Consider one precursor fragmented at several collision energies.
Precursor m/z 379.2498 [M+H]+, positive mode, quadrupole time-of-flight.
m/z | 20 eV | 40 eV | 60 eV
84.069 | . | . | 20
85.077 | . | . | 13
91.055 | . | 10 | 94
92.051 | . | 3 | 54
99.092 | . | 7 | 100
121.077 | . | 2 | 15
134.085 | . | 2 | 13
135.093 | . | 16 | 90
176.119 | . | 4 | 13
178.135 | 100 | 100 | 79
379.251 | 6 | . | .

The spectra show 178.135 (C10H16N3+) as the strongest signal at low energy, with 99.092 (C5H11N2+) taking its place at high energy.
FRAGMENTS: 178.135 C10H16N3+; 176.119 C10H14N3+; 135.093 C8H11N2+; 134.085 C8H10N2+; 121.077 C7H9N2+; 99.092 C5H11N2+; 92.051 C6H6N+; 91.055 C7H7+
FORMULA: C23H30N4O
NAME: N-(2-cyclobutyl-1-phenylethyl)-4-[(pyridin-2-yl)methyl]piperazine-1-carboxamide
SMILES: O=C(NC(CC1CCC1)c1ccccc1)N1CCN(Cc2ccccn2)CC1
